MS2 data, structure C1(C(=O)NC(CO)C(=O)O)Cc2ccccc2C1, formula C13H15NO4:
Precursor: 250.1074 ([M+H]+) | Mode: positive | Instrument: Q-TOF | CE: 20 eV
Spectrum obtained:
peak_list <- data.frame(peak_mz = c(88.0405, 106.0509, 115.0548, 117.0711, 145.0654, 232.0978),
  rel = c(38, 198, 29, 999, 61, 32),
  annotation = c("C3H6NO2+", "C3H8NO3+", "C9H7+", "C9H9+", "C10H9O+", "C13H14NO3+"))
